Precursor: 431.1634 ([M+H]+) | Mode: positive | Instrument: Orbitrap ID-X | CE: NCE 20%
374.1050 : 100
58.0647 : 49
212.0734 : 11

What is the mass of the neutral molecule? 430.1562. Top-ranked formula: C22H26N2O5S. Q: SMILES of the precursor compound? COC(=O)c1c(NC(=O)Cc2ccc3c(c2)OCO3)sc2c1CC(C)(C)NC2(C)C.
